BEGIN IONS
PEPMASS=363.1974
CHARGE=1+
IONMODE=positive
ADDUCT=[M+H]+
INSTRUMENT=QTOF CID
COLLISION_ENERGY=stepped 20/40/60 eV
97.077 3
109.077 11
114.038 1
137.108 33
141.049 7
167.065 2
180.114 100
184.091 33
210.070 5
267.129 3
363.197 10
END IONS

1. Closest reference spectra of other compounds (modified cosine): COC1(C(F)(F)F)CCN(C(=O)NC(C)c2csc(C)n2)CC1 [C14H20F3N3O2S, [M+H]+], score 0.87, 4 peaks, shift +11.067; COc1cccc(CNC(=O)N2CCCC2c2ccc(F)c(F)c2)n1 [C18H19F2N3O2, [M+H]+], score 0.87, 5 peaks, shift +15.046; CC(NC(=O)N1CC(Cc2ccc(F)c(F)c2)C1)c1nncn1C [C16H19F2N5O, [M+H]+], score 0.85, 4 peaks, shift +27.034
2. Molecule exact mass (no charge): 362.1889
3. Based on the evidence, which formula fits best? C17H26N6OS
4. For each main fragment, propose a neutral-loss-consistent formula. 210.070 C9H12N3OS+; 184.091 C8H14N3S+; 180.114 C9H14N3O+; 141.049 C6H9N2S+; 137.108 C8H13N2+; 109.077 C6H9N2+; 97.077 C5H9N2+
5. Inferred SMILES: Cc1csc(N2CCN(C(=O)NCCCn3nc(C)cc3C)CC2)n1
